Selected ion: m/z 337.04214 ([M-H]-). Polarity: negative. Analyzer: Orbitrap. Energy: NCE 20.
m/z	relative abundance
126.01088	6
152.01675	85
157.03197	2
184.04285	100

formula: C15H15ClN2O3S
smiles: COC(=O)c1c(NC(=O)Nc2cccc(Cl)c2)sc(C)c1C
